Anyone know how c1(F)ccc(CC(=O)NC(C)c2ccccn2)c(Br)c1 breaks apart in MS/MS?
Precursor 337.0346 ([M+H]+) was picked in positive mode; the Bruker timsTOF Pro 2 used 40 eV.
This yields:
INTENSE [above 30% of base peak]: 106.066; 186.956 [C7H5BrF+]
MODERATE [5-30%]: 78.034 [C5H4N+]
FAINT [below 5%]: 123.093
